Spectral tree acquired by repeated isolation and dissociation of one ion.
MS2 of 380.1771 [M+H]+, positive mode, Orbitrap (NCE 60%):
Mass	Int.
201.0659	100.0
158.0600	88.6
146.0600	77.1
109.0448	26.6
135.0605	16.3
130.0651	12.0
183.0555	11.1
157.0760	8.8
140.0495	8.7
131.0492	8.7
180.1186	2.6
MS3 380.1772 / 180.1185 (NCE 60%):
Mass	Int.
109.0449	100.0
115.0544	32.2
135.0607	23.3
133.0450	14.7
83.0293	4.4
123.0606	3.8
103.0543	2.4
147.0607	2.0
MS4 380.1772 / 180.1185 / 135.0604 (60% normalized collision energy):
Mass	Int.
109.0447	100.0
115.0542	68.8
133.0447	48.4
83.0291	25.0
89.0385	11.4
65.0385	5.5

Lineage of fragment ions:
C22H23FN3O2+, minus C11H8N2O2 gives C11H15FN+, minus C2H7N gives C9H8F+
Formula: C22H22FN3O2. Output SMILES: O=C(NCc1c[nH]c(=O)c2ccccc12)N1CCCCC1c1ccc(F)cc1.
